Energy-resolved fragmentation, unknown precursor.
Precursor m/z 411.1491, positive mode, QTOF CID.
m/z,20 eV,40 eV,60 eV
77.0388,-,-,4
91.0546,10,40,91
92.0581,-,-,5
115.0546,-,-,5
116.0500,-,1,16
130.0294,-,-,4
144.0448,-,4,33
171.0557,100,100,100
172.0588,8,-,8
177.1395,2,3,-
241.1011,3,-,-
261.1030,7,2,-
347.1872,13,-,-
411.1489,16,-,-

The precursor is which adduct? [M+H]+
Assign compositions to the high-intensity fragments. 171.0557 C10H7N2O+, 91.0546 C7H7+
Identify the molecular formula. C21H22N4O3S
Inferred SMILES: C1CN(S(=O)(=O)Cc2ccccc2)CCN1C(=O)c1c[nH]nc1-c1ccccc1
